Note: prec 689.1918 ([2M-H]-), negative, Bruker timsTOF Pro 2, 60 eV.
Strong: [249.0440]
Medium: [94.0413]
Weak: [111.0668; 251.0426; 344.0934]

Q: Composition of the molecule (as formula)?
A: C16H16ClN5O2
Q: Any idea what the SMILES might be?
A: o1c(-c2ccc(Cl)cc2)cnc1CCC(=O)NC(C)c1nc[nH]n1
